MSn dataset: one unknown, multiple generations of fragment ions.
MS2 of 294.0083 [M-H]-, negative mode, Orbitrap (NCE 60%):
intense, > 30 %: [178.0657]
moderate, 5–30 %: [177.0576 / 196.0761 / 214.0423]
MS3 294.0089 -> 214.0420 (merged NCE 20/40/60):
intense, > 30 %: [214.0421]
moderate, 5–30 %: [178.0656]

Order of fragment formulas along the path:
C14H10Cl2NO2- -(CHClO2)-> C13H9ClN-
FORMULA	C14H11Cl2NO2
CLASS	Benzenoids > Benzene and substituted derivatives > Halobenzenes
SMILES	O=C(O)Cc1ccccc1Nc1c(Cl)cccc1Cl
NAME	diclofenac
